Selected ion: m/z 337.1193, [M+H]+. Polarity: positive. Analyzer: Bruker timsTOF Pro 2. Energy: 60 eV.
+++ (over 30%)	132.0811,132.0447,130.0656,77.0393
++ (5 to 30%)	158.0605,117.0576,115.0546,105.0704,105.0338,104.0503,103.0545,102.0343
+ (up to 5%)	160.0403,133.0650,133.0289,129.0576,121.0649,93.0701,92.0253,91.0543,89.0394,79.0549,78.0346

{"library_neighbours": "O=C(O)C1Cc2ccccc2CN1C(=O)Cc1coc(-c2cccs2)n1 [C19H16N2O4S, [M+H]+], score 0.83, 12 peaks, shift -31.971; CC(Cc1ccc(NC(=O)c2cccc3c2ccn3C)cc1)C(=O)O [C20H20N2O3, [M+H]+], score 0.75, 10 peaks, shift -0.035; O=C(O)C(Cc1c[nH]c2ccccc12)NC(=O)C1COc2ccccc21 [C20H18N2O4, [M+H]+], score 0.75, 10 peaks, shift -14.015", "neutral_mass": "336.1110", "candidate_formulas": "C19H16N2O4 (+3.0 ppm), C19H16F4O (-5.1 ppm), C14H25ClN2OS2 (+7.0 ppm), C14H14F2N6O2 (-7.8 ppm), C18H19F2O2P (+8.8 ppm); 80 CHNOPSFCl formulas within 10 ppm", "formula": "C19H16N2O4", "smiles": "O=C(O)C1CN(C(=O)Cc2noc3ccccc23)Cc2ccccc21"}
